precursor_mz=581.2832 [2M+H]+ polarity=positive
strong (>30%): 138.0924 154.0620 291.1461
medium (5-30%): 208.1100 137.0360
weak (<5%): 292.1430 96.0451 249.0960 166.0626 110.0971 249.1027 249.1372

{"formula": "C14H18N4O3", "fragments": "291.1461 C14H19N4O3+, 154.0620 C6H8N3O2+, 138.0924 C8H12NO+, 137.0360 C6H5N2O2+, 96.0451 C5H6NO+", "smiles": "COc1cnc(C(=O)NC2CC(=O)N(C3CC3C)C2)nc1", "name": "5-methoxy-N-[1-(2-methylcyclopropyl)-5-oxopyrrolidin-3-yl]pyrimidine-2-carboxamide", "instrument": "Bruker timsTOF Pro 2", "collision_energy": "40 eV", "ccs": "232.4"}
